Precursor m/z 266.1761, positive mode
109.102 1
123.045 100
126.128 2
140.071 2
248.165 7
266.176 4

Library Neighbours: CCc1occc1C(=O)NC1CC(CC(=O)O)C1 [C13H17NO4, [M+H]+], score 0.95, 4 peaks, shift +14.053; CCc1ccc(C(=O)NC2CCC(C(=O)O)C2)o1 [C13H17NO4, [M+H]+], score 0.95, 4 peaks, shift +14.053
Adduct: [M+H]+
Formula: C15H23NO3
Precursor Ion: C15H24NO3+
Fragments: 248.165 C15H22NO2+; 123.045 C7H7O2+
Smiles: Cc1coc(C)c1C(=O)NCC(O)C1CCCCC1
Instrument: Bruker timsTOF Pro 2
Collision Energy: stepped 20/40/60 eV
